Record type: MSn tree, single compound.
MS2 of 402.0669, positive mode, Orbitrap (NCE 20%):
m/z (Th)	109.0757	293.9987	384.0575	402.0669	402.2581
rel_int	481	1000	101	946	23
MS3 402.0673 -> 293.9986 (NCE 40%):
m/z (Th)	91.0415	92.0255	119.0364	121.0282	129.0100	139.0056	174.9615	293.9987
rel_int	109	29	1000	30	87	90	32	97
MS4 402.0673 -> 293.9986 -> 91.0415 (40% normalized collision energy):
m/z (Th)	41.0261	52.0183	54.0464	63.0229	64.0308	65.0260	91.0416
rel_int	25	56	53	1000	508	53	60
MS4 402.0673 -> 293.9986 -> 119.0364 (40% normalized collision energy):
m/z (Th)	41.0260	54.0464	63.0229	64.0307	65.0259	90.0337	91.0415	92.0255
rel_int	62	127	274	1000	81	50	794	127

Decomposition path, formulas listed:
C19H17ClN3O3S+ -(C6H8N2)-> C13H9ClNO3S+ -(C7H4ClO3S)-> C6H5N+
C19H17ClN3O3S+ -(C6H8N2)-> C13H9ClNO3S+ -(C6H4ClO2S)-> C7H5NO+
{"adduct": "[M+H]+", "formula": "C19H16ClN3O3S", "smiles": "O=C(NCc1ccccn1)c1ccc(NS(=O)(=O)c2cccc(Cl)c2)cc1"}
